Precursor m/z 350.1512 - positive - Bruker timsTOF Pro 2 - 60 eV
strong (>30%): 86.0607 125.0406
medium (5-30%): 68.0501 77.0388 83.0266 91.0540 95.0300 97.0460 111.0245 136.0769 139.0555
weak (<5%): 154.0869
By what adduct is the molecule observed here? [M+H]+
Which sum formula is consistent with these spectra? C17H20FN3O4
Groups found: amide; alcohol; benzene ring; pyrrolidine; aryl fluoride
Assigned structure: Cc1noc(C2CC(O)CN2C(=O)CCCOc2ccccc2F)n1
